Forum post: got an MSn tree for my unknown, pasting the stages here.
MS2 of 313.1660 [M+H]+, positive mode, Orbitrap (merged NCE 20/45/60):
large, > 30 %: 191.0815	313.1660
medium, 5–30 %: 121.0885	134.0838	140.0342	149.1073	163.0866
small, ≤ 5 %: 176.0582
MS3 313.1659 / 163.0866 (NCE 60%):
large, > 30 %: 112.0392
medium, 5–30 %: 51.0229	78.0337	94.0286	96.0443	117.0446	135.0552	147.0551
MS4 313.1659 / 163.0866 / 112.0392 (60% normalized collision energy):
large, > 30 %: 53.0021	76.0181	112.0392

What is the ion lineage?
C17H21N4O2+, minus C8H10N2O gives C9H11N2O+
1. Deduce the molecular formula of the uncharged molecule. C17H20N4O2
2. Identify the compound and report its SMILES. CCc1cc(N2CCN(c3ccc(C(=O)O)cn3)CC2)ccn1
